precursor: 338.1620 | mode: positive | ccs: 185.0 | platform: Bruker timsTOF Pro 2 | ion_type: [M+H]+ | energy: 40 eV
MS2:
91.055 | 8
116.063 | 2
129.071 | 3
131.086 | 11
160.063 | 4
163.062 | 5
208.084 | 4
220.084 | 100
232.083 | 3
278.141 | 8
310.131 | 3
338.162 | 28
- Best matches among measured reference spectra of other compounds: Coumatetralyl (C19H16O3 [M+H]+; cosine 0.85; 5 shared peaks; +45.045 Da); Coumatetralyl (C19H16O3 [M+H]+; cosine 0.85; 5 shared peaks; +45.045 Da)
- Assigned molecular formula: C18H19N5O2
- Assigned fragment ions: 278.141 C16H16N5+; 220.084 C9H10N5O2+; 131.086 C10H11+
- Groups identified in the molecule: ester, methoxy, benzene ring, pyrrolidine, pyrazole, pyrimidine
- Assigned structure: c1nn(CC(=O)OC)c2ncnc(N3CCC(c4ccccc4)C3)c12
